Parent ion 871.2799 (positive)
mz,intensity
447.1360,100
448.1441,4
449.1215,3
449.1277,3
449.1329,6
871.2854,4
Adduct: [2M+Na]+
Neutral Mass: 424.1457
Formula: C23H24N2O4S
Precursor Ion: C46H48N4NaO8S2+
Instrument: Bruker timsTOF Pro 2
Collision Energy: 20 eV
Ccs: 280.1
